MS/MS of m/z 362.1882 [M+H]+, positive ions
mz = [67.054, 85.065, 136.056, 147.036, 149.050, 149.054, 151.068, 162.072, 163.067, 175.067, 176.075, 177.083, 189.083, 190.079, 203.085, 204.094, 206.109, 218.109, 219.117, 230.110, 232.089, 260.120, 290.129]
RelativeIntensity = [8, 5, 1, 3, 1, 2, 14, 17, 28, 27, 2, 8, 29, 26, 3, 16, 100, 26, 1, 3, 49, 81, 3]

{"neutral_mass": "361.1802", "candidate_formulas": "C14H27F4N3OS (-0.5 ppm), C19H24FN3O3 (+2.1 ppm), C11H28FN5O5S (+3.9 ppm), C12H29FN3O6P (+8.6 ppm), C15H20FN9O (+9.5 ppm); 58 CHNOPSFCl formulas within 10 ppm", "formula": "C19H24FN3O3", "smiles": "N#Cc1c(F)cccc1N1CCN(C(=O)CCOC2CCOCC2)CC1", "instrument": "Bruker timsTOF Pro 2", "collision_energy": "40 eV", "ccs": "189.1"}
